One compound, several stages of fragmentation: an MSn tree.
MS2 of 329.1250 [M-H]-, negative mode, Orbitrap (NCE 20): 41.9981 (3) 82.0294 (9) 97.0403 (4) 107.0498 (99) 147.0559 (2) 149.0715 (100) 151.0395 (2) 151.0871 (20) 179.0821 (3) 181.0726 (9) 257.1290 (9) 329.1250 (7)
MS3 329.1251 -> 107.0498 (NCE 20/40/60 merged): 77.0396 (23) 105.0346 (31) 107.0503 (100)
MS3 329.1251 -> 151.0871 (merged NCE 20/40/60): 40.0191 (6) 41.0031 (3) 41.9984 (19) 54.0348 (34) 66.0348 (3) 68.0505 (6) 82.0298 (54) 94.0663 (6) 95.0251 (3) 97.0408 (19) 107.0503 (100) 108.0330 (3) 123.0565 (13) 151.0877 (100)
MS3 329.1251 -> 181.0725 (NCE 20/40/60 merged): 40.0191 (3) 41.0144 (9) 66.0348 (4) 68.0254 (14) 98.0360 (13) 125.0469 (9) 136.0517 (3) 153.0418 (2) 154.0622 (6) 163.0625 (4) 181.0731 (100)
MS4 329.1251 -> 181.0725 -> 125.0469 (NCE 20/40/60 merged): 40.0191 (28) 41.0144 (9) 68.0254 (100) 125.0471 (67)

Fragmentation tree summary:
C16H17N4O4- -(C9H10N4O3)-> C7H7O-
C16H17N4O4- -(C9H8O2)-> C7H9N4O2- -(C3H4O)-> C4H5N4O-
FORMULA: C16H18N4O4
SMILES: c1ccccc1COC1CCN(C(=O)c2cn(CC(=O)O)nn2)C1
